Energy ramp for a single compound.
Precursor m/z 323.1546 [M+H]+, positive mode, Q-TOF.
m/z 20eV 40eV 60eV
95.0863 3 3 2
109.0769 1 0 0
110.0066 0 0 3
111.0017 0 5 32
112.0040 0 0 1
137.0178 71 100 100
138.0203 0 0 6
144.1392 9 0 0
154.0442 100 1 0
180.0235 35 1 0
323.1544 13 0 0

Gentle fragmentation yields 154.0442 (C6H8N3S+) as the main ion, while stronger fragmentation makes 137.0178 (C6H5N2S+) the main ion.
Can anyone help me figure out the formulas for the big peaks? 180.0235 C7H6N3OS+; 154.0442 C6H8N3S+; 137.0178 C6H5N2S+
Best-fit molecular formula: C15H22N4O2S
Any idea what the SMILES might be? O=C(NCc1cn2ccsc2n1)NCC1(CCOC)CCC1
